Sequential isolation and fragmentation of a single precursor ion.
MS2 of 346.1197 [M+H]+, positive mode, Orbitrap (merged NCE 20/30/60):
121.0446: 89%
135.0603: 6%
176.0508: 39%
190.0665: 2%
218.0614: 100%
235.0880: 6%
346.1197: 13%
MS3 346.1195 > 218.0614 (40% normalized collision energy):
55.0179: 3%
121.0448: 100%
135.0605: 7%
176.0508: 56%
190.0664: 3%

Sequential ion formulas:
C17H17FN3O4+ -(C5H8N2O2)-> C12H9FNO2+
Formula	C17H16FN3O4
Smiles	O=C1CCC(NC(=O)CCc2ncc(-c3ccc(F)cc3)o2)C(=O)N1
